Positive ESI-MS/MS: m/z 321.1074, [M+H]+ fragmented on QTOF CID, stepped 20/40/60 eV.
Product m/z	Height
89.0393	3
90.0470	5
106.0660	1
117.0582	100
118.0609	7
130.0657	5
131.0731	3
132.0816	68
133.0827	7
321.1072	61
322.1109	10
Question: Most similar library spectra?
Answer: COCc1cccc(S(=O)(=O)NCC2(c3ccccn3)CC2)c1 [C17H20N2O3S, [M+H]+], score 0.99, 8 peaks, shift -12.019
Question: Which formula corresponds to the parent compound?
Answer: C16H17FN2O2S
Question: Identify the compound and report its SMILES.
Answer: Cc1cc(F)cc(S(=O)(=O)NCC2(c3ccccn3)CC2)c1
